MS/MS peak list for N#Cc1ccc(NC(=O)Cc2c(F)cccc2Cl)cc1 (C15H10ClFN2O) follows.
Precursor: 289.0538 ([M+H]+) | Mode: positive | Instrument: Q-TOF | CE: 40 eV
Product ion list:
143.0062	100	C7H5ClF+
119.0606	38	C7H7N2+
107.0294	2	C7H4F+
102.0342	2	C7H4N+
92.0498	11	C6H6N+
Ion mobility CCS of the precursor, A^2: 166.5
